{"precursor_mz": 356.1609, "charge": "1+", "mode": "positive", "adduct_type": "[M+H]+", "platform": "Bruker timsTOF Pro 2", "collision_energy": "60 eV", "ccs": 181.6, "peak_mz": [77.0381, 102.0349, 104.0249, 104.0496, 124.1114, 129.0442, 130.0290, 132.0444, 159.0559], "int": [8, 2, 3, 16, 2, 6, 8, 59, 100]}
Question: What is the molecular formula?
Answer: C19H21N3O4
Question: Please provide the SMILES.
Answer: O=C(O)C1CC2CCCCC2N1C(=O)Cn1ncc2ccccc2c1=O
